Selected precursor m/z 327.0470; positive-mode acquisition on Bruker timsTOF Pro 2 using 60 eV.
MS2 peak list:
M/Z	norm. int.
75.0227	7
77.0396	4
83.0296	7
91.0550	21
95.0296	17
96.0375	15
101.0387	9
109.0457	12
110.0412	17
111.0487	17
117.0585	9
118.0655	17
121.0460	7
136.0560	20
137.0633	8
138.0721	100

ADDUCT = [M+H]+
FORMULA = C15H13Cl2FN2O
DIAGNOSTIC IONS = 109.0457 = fluorobenzyl
RDBE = 9
GROUPS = amide; aniline nitrogen; benzene ring; aryl fluoride; aryl chloride
SMILES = O=C(Nc1ccc(Cl)cc1Cl)C(C)Nc1ccc(F)cc1
